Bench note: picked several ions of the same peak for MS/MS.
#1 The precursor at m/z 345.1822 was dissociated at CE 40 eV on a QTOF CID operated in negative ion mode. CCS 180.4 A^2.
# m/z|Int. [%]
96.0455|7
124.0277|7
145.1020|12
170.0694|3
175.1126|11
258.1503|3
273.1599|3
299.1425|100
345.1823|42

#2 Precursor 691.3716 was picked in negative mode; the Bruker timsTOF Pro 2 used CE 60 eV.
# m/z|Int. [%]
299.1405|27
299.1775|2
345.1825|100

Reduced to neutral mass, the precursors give 346.1895 from 345.1822 as [M-H]-; 346.1894 from 691.3716 as [2M-H]-.
formula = C19H26N2O4
fragments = from the [M-H]- precursor, 299.1425 C17H19N2O3-; 175.1126 C12H15O-; 145.1020 C11H13-; 124.0277 C5H4N2O2-; 96.0455 C5H6NO-
smiles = Cc1ccccc1C1(CNC(=O)C2CCC(C(=O)O)N2)CCOCC1
